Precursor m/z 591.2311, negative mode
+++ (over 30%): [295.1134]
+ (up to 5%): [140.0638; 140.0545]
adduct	[2M-H]-
neutral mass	296.1195
formula	C14H20N2O3S
precursor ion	C28H39N4O6S2-
rdbe	6
smiles	N1(C(=O)c2scnc2C(C)(C)C)CCC(C(=O)O)CC1
name	1-(4-tert-butyl-1,3-thiazole-5-carbonyl)piperidine-4-carboxylic acid
instrument	Bruker timsTOF Pro 2
collision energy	40 eV
ccs	248.1
